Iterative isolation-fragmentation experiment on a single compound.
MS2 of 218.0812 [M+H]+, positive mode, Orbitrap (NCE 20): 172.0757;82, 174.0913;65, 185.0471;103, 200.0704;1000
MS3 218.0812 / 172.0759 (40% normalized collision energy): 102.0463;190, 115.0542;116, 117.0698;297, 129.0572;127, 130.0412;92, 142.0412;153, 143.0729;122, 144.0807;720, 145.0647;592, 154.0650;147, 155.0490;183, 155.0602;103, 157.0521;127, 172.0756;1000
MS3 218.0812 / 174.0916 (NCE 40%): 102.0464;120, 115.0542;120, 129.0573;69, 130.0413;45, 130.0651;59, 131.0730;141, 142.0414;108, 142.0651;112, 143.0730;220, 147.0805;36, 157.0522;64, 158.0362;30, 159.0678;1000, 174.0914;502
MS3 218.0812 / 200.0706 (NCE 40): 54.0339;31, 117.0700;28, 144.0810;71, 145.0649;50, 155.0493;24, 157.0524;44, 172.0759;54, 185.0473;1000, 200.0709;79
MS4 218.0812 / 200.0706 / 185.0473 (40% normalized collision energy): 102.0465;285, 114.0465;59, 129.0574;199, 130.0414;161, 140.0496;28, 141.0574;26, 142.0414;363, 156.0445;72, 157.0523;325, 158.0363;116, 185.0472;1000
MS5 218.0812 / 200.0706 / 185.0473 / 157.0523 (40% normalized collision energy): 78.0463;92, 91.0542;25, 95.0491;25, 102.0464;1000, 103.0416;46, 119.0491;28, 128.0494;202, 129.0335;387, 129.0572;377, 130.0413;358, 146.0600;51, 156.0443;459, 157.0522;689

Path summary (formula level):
C12H12NO3+, minus CH2O2 gives C11H10NO+
C12H12NO3+, minus CO2 gives C11H12NO+
C12H12NO3+, minus H2O gives C12H10NO2+, minus CH3 gives C11H7NO2+, minus CO gives C10H7NO+
Provide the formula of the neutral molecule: C12H11NO3. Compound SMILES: COc1ccccc1-c1c[nH]cc1C(=O)O.
